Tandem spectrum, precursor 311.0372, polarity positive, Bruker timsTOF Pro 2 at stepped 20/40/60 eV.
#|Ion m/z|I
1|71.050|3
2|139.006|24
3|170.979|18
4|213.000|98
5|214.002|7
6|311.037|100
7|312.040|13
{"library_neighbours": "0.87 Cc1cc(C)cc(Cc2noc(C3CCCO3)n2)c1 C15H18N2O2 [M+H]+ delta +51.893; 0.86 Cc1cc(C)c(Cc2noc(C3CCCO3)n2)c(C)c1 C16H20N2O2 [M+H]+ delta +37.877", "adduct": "[M+H]+", "candidate_formulas": "C12H11ClN4O2S (+2.6 ppm), C8H4F2N10S (-3.2 ppm), C18H11FS2 (+4.2 ppm), C9H15ClN4O2S2 (-8.3 ppm); 86 CHNOPSFCl formulas within 10 ppm", "formula": "C12H11ClN4O2S", "rdbe": "9", "groups": "amide; pyridine; aryl chloride", "smiles": "O=C(Nc1nc(-c2ncccc2Cl)ns1)C1CCCO1"}
